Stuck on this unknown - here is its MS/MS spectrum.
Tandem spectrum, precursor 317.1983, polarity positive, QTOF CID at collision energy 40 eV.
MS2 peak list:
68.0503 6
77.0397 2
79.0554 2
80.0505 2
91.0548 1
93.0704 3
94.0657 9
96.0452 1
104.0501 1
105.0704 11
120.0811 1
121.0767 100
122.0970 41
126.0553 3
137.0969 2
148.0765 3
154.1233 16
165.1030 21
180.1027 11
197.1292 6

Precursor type [M+H]+; M(neutral) = 317.1983 - 1.0073 = 316.1910 Da.
10 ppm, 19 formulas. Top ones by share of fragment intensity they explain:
C14H25FN4O3 -0.1 ppm, 95%
C15H29N2O3P -1.8 ppm, 94%
C17H24N4O2 +3.5 ppm, 95%
C14H28N4O2S -7.2 ppm, 93%
C10H21FN10O +8.3 ppm, 89%
Tied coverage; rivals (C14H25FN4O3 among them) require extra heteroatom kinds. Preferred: C17H24N4O2, +3.5 ppm, RDBE 8.
Here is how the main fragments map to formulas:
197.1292 C10H17N2O2+, loss of C7H8N2
180.1027 C10H14NO2+, loss of C7H11N3
165.1030 C9H13N2O+, loss of C8H12N2O
154.1233 C9H16NO+, loss of C8H9N3O
122.0970 C8H12N+, loss of C9H13N3O2
121.0767 C7H9N2+, loss of C10H16N2O2
105.0704 C8H9+, loss of C9H16N4O2
94.0657 C6H8N+, loss of C11H17N3O2
68.0503 C4H6N+, loss of C13H19N3O2
Matched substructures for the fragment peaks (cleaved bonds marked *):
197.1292 *NC(=O)N1CC2CC3CC2C1C3OC
180.1027 *C(=O)N1CC2CC3CC2C1C3OC
165.1030 *NC(=O)N1CC2CC3CC2C1C3*
154.1233 *N1CC2CC3CC2C1C3OC
Conclusion: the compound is O(C)C1C2CC3CN(C(=O)NC4CCCc5cn[nH]c54)C1C3C2, formula C17H24N4O2.
Because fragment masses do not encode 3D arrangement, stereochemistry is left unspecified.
